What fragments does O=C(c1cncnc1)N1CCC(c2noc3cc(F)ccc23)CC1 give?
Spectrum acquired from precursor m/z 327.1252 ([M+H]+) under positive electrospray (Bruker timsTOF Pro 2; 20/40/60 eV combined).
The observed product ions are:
# Strong
107.024 [C5H3N2O+] 219.093 [C12H12FN2O+] 327.126 [C17H16FN4O2+]
# Medium
79.030 82.029 82.066 [C5H8N+] 109.040
# Weak
138.035 [C7H5FNO+]
CCS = 177.5
